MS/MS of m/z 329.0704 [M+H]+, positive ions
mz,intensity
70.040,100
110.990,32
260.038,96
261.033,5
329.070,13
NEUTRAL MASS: 328.0630
CANDIDATE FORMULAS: C15H12N4O3S (+0.3 ppm), C14H14ClFN2O4 (+1.6 ppm), C23H8N2O (-1.6 ppm), C10H19Cl2N4O2P (+2.6 ppm), C9H18Cl2N6OS (-2.6 ppm); 47 CHNOPSFCl formulas within 5 ppm
FORMULA: C15H12N4O3S
FRAGMENTS: 260.038 C13H10NO3S+; 110.990 C5H3OS+; 70.040 C2H4N3+
GROUPS: ester; methoxy; benzene ring; thiophene
SMILES: COc1cc(C=Nn2cnnc2)ccc1OC(=O)c1cccs1
INSTRUMENT: Orbitrap ID-X
COLLISION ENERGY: NCE 20%
